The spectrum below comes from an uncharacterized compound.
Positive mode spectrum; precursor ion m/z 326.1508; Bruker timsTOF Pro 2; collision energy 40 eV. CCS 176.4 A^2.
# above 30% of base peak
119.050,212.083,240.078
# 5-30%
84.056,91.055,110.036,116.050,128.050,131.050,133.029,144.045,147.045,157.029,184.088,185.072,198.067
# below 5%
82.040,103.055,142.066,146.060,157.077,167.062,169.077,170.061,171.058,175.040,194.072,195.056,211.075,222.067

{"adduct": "[M+H]+", "formula": "C18H19N3O3", "groups": "lactone; amide; benzene ring; pyrazole", "smiles": "O=C1OC(C(=O)Nc2ccnn2C2CCCC2)Cc2ccccc21", "name": "N-(1-cyclopentyl-1H-pyrazol-5-yl)-1-oxo-3,4-dihydro-1H-2-benzopyran-3-carboxamide"}
